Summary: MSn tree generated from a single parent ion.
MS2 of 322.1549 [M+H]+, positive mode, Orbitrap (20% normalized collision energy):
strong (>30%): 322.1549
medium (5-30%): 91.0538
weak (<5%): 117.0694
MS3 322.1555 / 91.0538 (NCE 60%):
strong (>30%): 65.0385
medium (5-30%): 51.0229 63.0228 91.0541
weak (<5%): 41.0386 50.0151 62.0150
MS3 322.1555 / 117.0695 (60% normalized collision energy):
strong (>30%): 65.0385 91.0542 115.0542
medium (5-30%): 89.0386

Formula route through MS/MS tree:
C19H20N3O2+, minus C12H13N3O2 gives C7H7+
Neutral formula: C19H19N3O2
Top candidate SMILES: O=C(COCc1ccccc1)N1CC(n2cnc3ccccc32)C1
